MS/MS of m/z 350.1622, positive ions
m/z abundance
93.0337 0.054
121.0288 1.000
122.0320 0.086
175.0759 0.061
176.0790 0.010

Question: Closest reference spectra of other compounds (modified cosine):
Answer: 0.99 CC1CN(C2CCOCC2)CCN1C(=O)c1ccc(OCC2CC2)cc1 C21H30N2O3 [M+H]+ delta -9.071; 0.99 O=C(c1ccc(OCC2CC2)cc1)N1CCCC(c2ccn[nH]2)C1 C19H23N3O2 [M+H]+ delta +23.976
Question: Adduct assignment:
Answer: [M+H]+
Question: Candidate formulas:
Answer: C12H25F2NO8 (+0.3 ppm), C13H24ClF4N3O (+1.5 ppm), C19H19N5O2 (+3.0 ppm), C12H26ClF2N3O4 (-8.8 ppm); 53 CHNOPSFCl formulas within 10 ppm
Question: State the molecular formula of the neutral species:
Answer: C19H19N5O2
Question: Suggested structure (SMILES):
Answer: Cc1ccc(-n2nccc2NC(=O)c2ccc(OCC3CC3)cc2)nn1
Question: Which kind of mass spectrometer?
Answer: Bruker timsTOF Pro 2
Question: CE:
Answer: 40 eV
Question: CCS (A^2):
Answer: 190.6
